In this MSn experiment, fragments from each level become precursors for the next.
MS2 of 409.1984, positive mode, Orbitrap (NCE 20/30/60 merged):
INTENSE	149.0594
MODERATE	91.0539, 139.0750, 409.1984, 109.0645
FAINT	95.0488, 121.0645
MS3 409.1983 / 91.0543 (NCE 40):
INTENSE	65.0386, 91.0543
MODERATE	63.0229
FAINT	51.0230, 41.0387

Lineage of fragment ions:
C21H25N6O3+, minus C14H18N6O3 gives C7H7+
Q: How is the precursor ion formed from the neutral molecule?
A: [M+H]+
Q: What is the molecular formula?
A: C21H24N6O3
Q: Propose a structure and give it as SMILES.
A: C1CN(C(=O)c2ccc(C)c(OC)c2)CCN1C(=O)c1nc2nc(C)cc(C)n2n1
